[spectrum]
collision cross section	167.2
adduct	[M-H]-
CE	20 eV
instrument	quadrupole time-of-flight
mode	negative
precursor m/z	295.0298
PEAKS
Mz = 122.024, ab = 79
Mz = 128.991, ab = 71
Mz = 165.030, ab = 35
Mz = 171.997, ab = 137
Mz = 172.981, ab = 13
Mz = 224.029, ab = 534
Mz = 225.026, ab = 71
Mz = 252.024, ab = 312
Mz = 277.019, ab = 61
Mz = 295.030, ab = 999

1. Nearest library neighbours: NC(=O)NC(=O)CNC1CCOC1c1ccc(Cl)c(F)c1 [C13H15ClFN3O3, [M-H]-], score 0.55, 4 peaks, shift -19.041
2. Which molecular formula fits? C13H10ClFN2O3
3. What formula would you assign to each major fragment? 252.024 C12H8ClFNO2-; 224.029 C11H8ClFNO-; 171.997 C7H4ClFNO-
4. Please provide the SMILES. NC(=O)c1ccc(CNC(=O)c2ccc(Cl)c(F)c2)o1
